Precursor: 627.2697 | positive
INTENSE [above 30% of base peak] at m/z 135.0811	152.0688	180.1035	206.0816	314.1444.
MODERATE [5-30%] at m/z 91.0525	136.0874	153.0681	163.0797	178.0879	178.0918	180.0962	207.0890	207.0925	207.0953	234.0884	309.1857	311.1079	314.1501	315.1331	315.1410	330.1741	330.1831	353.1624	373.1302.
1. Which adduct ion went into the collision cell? [2M+H]+
2. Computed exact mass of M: 313.1314
3. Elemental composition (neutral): C18H19NO4
4. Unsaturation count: 10
5. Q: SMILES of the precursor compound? Cc1ccc(OC(C)C(=O)Nc2ccc3c(c2)OCCO3)cc1
6. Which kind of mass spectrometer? Bruker timsTOF Pro 2
7. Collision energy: 40 eV
8. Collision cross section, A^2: 253.4
